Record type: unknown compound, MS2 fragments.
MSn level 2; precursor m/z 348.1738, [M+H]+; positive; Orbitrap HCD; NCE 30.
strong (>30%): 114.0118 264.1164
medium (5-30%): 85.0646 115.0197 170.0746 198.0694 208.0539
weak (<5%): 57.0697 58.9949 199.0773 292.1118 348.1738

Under [M+H]+, neutral M equals 348.1738 - 1.0073 = 347.1665 Da.
26 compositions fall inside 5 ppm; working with C18H25N3O2S (-0.6 ppm; RDBE 8).
Given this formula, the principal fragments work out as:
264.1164 C13H18N3OS+, loss of C5H8O
208.0539 C9H10N3OS+, loss of C9H16O
198.0694 C8H12N3OS+, loss of C10H14O
170.0746 C7H12N3S+, loss of C11H14O2
115.0197 C3H5N3S+, loss of C15H21O2
114.0118 C3H4N3S+, loss of C15H22O2
85.0646 C5H9O+, loss of C13H17N3OS
Fragmentation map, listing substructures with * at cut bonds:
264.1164 *Nc1nnc(COc2ccc(C(C)(C)C)cc2)s1
208.0539 *Nc1nnc(COc2ccc(*)cc2)s1
198.0694 *Cc1nnc(NC(=O)CCCC)s1
115.0197 *Cc1nnc(N*)s1
We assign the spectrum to N-{5-[(4-tert-butylphenoxy)methyl]-1,3,4-thiadiazol-2-yl}pentanamide, formula C18H25N3O2S, SMILES CCCCC(=O)Nc1nnc(COc2ccc(C(C)(C)C)cc2)s1.
